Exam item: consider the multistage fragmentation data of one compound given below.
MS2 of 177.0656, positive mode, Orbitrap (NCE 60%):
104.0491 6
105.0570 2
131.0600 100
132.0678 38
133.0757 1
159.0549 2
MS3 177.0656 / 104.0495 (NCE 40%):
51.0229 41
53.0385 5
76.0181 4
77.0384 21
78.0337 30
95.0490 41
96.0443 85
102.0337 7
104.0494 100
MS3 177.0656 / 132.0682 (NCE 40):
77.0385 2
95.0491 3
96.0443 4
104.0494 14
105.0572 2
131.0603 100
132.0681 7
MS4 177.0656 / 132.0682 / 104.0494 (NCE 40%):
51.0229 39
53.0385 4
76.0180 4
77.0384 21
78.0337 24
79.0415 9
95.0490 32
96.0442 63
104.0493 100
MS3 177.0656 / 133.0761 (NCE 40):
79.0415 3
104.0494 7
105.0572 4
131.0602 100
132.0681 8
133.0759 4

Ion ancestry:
C9H9N2O2+, minus CHO2 gives C8H8N2+, minus CH2N gives C7H6N+
C9H9N2O2+, minus CO2 gives C8H9N2+
Q: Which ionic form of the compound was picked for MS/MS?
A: [M+H]+
Q: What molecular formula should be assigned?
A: C9H8N2O2
Q: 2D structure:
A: O=C(O)Cc1c[nH]c2cnccc12
